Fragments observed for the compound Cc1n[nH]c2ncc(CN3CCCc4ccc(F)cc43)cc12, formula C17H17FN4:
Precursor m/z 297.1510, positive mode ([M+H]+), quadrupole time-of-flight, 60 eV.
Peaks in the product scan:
strong (>30%): 77.039 80.050 147.080 148.087
medium (5-30%): 91.055 92.037 92.050 94.065 104.050 106.055 107.061 108.056 118.066 119.073 120.081 121.077 132.056 133.064 146.072
CCS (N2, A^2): 173.1
